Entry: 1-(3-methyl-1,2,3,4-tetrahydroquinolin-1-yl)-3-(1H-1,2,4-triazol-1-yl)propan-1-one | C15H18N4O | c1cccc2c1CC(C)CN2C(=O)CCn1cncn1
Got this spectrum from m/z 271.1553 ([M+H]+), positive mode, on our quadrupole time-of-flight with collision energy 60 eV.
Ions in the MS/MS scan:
big peaks (> 30 %): [132.0453 [C8H6NO+]]
mid-size peaks (5–30 %): [77.0389 [C6H5+]	91.0549 [C7H7+]	104.0503 [C7H6N+]	106.0671 [C7H8N+]	117.0579 [C8H7N+]	128.0504 [C9H6N+]	130.0656 [C9H8N+]	131.0731 [C9H9N+]	132.0814 [C9H10N+]	146.0609 [C9H8NO+]]
small peaks (≤ 5 %): [103.0548 [C8H7+]	115.0547 [C9H7+]	144.0820 [C10H10N+]]
CCS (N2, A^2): 168.5
